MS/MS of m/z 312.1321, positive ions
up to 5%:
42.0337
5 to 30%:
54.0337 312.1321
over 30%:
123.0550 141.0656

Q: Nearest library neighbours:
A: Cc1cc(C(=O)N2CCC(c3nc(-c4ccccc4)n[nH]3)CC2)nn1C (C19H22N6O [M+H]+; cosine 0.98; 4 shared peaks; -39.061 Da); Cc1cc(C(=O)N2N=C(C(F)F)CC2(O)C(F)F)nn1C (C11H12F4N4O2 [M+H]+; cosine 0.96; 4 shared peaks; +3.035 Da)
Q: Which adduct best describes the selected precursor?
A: [M+H]+
Q: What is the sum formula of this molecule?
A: C15H16F3N3O
Q: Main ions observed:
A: 123.0550 C6H7N2O+; 54.0337 C3H4N+
Q: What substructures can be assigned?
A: amide, benzene ring, pyrazole, trifluoromethyl
Q: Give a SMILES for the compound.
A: Cc1cc(C(=O)NCCc2ccc(C(F)(F)F)cc2)nn1C
Q: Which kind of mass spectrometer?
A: Orbitrap ID-X
Q: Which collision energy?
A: stepped or merged NCE 20/30/60
